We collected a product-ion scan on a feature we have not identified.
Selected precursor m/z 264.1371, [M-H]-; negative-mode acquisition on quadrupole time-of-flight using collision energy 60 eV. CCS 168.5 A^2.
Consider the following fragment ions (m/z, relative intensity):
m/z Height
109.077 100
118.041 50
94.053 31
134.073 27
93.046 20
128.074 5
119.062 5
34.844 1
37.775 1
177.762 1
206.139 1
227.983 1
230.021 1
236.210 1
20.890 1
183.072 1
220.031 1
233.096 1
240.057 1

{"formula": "C13H19N3O3", "smiles": "CC(C)c1cc(C(=O)NCC2(C(=O)O)CCC2)n[nH]1"}
